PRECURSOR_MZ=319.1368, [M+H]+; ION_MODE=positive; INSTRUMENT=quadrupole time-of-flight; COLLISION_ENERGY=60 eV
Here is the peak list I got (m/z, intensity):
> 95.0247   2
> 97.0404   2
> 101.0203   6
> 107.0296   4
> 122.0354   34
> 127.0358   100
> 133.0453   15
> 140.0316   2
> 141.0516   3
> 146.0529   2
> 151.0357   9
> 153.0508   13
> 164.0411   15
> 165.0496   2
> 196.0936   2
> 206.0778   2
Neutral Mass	318.1292
Precursor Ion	C16H17F2N4O+
Fragments	133.0453 C9H6F+, 127.0358 C7H5F2+, 122.0354 C5H4N3O+
Formula	C16H16F2N4O
Rdbe	10
Groups	urea; benzene ring; piperidine; aryl fluoride
Smiles	c1nnccc1NC(=O)N1CCCC(c2ccc(F)c(F)c2)C1
